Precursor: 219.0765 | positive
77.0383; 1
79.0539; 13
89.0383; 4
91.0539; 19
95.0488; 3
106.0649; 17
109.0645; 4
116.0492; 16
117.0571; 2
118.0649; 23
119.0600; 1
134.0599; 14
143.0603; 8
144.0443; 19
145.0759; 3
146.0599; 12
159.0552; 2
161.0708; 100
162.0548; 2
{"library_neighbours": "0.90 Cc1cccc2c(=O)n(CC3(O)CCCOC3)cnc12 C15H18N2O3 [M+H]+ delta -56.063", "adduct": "[M+H]+", "formula": "C11H10N2O3", "fragments": "161.0708 C9H9N2O+, 144.0443 C9H6NO+, 143.0603 C9H7N2+", "smiles": "Cc1cccc2c(=O)n(CC(=O)O)cnc12", "instrument": "Orbitrap ID-X", "collision_energy": "60% (normalized)"}
